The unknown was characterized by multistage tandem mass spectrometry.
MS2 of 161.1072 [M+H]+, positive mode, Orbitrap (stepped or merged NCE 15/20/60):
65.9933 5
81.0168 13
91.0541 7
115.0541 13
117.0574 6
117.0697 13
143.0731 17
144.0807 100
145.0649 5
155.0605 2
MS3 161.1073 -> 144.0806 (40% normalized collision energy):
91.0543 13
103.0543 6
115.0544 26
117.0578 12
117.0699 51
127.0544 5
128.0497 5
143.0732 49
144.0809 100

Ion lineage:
C10H13N2+ -(H3N)-> C10H10N+
Formula: C10H12N2. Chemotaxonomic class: Organoheterocyclic compounds > Indoles and derivatives > Tryptamines and derivatives. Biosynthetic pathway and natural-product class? Alkaloids; Tryptophan alkaloids. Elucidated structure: C(CN)c1c[nH]c2ccccc12. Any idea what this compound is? tryptamine. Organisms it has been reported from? Catharanthus roseus, Tabernaemontana divaricata, Rauvolfia serpentina, among others.
